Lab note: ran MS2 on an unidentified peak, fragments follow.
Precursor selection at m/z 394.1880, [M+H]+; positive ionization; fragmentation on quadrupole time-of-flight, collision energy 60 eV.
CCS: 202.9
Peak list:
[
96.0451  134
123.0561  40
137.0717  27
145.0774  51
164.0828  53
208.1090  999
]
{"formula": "C21H23N5O3", "smiles": "Cc1nc(N2CCOCC2)[nH]c(=O)c1CCC(=O)Nc1cnc2ccccc2c1"}
